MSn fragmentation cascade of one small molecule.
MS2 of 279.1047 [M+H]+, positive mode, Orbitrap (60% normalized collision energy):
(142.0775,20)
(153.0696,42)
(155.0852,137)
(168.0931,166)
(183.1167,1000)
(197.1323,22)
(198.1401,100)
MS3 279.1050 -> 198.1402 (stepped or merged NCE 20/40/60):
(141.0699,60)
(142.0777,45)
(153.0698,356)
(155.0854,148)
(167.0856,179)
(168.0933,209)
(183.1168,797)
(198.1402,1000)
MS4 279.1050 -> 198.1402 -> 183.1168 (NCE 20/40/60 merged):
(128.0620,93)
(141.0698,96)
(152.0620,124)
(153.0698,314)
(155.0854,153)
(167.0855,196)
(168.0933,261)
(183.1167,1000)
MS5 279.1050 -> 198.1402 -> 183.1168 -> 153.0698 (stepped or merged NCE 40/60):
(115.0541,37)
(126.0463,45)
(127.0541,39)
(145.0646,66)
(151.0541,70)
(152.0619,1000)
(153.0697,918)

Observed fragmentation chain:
C15H19O3S+ -(HO3S)-> C15H18+ -(CH3)-> C14H15+ -(C2H6)-> C12H9+
- Elemental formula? C15H18O3S
- Class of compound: Sesquiterpenoids
- Inferred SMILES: c12c(C)ccc(C(C)C)cc-1c(C)cc2S(=O)(=O)O
- Identity: Gualenic acid
